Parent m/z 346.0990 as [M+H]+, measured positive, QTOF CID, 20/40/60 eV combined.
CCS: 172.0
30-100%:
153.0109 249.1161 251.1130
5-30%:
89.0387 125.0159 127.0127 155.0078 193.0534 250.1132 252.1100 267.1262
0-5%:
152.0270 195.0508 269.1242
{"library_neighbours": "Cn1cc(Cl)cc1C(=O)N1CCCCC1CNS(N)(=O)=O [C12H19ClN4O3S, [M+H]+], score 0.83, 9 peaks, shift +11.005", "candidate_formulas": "C14H20ClN3O3S (+1.0 ppm), C15H15F4N3S (-1.6 ppm), C15H13ClFN7 (+3.5 ppm); 84 CHNOPSFCl formulas within 10 ppm", "formula": "C14H20ClN3O3S", "smiles": "Cc1ccc(C(=O)N2CCCCC2CNS(N)(=O)=O)c(Cl)c1"}
